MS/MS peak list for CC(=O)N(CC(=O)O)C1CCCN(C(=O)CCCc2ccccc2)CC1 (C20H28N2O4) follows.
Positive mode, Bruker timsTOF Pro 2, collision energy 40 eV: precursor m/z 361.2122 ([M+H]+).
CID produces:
strong (>30%): 98.0966 [C6H12N+]
medium (5-30%): 91.0543 [C7H7+] 129.0702 [C10H9+] 147.0809 [C10H11O+] 215.1398 [C10H19N2O3+] 244.1695 [C16H22NO+]
weak (<5%): 81.0698 [C6H9+] 96.0809 [C6H10N+]
Collision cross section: 184.2
